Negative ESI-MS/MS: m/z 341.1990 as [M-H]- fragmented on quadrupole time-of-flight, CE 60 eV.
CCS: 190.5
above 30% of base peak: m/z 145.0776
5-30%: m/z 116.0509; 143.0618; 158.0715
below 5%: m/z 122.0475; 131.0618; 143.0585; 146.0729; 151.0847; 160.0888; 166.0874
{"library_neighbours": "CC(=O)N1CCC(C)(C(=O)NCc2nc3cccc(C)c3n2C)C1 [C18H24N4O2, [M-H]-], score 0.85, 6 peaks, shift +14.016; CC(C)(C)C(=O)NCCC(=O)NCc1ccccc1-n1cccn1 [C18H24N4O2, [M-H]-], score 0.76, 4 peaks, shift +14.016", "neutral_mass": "342.2056", "candidate_formulas": "C11H28ClFN8O (+1.2 ppm), C19H26N4O2 (+2.0 ppm), C12H31N4O5P (+9.0 ppm); 35 CHNOPSFCl formulas within 10 ppm", "formula": "C19H26N4O2", "groups": "amide, benzene ring, imidazole", "smiles": "CC(=O)NC1(C(=O)NCc2nc3cc(C)ccc3n2C)CCCCC1"}
